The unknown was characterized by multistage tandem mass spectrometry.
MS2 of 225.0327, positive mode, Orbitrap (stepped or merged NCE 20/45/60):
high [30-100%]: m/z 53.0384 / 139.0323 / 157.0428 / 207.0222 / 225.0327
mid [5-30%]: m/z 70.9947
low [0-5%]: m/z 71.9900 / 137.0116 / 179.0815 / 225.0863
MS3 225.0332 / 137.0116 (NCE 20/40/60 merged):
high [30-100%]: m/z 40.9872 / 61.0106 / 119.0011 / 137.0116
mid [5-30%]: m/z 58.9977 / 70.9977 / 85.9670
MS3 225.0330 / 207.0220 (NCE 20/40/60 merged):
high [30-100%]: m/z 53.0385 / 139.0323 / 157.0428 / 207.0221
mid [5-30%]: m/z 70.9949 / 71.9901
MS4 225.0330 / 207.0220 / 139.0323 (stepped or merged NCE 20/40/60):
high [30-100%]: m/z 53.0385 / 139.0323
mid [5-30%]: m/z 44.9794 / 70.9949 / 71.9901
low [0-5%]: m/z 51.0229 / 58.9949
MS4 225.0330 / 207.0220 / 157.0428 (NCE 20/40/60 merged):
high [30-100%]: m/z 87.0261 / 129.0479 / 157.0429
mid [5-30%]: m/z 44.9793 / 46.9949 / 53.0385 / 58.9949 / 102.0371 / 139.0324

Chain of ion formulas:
C9H9N2O3S+, minus H2O gives C9H7N2O2S+, minus C3O2 gives C6H7N2S+
How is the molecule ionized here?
[M+H]+
Write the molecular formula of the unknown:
C9H8N2O3S
Structure, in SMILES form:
O=C(O)c1cnc2sc(C)c(C)n2c1=O
